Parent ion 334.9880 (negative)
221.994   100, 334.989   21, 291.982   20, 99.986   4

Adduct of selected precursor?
[M-H]-
Possible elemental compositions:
C12H8ClF3N2O2S (+1.7 ppm), C12H14Cl2N2OS2 (+8.4 ppm), C14H7Cl2FN4O (-8.4 ppm); 114 CHNOPSFCl formulas within 10 ppm
What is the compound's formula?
C12H8ClF3N2O2S
Determine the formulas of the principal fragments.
221.994 C8H4ClF3NO-, 99.986 C3H2NOS-
Double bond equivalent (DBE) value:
8
Predicted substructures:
amide; benzene ring; thiazole; trifluoromethyl; aryl chloride
Assigned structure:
O=C(NCc1csc(=O)[nH]1)c1cc(Cl)cc(C(F)(F)F)c1
Instrument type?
Bruker timsTOF Pro 2
Which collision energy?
stepped 20/40/60 eV
Collision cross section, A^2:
169.3
